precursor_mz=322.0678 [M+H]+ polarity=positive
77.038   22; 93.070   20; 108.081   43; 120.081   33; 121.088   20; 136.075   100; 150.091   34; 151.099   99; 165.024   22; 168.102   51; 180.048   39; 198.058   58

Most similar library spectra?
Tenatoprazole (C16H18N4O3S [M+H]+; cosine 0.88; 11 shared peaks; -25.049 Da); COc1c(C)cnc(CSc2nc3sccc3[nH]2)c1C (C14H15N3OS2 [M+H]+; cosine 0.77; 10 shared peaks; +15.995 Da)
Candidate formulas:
C14H15N3O2S2 (-0.1 ppm), C10H12FN3O8 (-1.0 ppm), C12H16ClNO7 (-3.1 ppm), C11H16FN3O3S2 (-3.7 ppm); 38 CHNOPSFCl formulas within 5 ppm
Predicted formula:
C14H15N3O2S2
Canonical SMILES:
COc1c(C)cnc(C[S+]([O-])c2nc3sccc3[nH]2)c1C
Which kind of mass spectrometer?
Orbitrap ID-X, MSn scans merged into one pseudo-MS2
Energy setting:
NCE 15/20/40/60 merged
